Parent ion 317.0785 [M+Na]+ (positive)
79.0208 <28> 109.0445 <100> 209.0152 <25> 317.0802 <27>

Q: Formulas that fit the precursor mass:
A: C18H14O4 (+0.2 ppm), C11H14N6O2S (-2.1 ppm), C11H11F5N4 (-3.8 ppm), C19H10N4 (-4.3 ppm); 23 CHNOPSFCl formulas within 5 ppm
Q: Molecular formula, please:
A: C18H14O4
Q: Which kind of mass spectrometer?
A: Orbitrap ID-X
Q: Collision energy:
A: 30% (normalized)
